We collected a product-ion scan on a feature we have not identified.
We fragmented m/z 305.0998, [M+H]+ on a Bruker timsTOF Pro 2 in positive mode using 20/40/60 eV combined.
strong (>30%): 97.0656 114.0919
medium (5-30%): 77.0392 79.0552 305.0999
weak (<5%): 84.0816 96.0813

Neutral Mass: 304.0915
Precursor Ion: C12H21N2O3S2+
Fragments: 114.0919 C6H12NO+; 97.0656 C6H9O+; 96.0813 C6H10N+; 84.0816 C5H10N+; 79.0552 C6H7+; 77.0392 C6H5+
Formula: C12H20N2O3S2
Rdbe: 4
Groups: primary amine; sulfonamide; thiophene
Smiles: Cc1cc(S(=O)(=O)NC2(CN)CCOCC2)sc1C
